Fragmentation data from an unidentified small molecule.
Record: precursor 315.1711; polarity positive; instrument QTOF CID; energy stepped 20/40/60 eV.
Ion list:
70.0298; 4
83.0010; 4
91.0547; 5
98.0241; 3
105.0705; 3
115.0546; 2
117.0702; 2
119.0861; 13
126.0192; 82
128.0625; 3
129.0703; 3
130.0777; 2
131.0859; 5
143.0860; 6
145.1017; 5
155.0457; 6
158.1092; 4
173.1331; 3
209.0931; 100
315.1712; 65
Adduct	[M+H]+
Precursor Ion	C18H23N2O3+
Diagnostic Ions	91.0547 = benzyl/tropylium
Formula	C18H22N2O3
Rdbe	9
Smiles	C(=O)(c1cc(OC)no1)N1CCC(c2cc(C)ccc2C)CC1
